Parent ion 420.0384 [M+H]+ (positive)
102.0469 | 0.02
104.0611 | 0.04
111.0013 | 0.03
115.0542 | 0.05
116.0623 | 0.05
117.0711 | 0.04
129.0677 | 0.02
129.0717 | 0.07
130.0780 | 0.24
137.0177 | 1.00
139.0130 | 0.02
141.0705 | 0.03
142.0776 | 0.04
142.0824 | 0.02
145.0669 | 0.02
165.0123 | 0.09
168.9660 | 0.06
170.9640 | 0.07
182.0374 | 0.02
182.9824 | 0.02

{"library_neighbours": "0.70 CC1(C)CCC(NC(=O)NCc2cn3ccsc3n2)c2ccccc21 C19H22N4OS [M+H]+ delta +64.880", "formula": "C18H18BrN3O2S", "smiles": "O=C(Cc1cn2ccsc2n1)NC1(c2cccc(Br)c2)CCOCC1", "name": "N-[4-(3-bromophenyl)oxan-4-yl]-2-{imidazo[2,1-b][1,3]thiazol-6-yl}acetamide", "instrument": "Bruker timsTOF Pro 2", "collision_energy": "60 eV", "ccs": "188.2"}
